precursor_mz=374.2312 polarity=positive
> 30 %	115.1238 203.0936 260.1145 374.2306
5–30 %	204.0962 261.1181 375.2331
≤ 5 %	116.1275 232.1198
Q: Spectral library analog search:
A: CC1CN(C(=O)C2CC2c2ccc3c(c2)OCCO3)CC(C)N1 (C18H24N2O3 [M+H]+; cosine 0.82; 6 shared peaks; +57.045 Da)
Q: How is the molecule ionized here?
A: [M+H]+
Q: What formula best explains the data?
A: C18H27N7O2
Q: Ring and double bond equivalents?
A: 9
Q: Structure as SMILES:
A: CCN1CCN(C(=O)CNC(=O)c2cn(C)nc2-c2cnn(CC)c2)CC1
Q: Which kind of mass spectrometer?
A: Bruker timsTOF Pro 2
Q: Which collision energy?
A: 20 eV
Q: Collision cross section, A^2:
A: 186.2
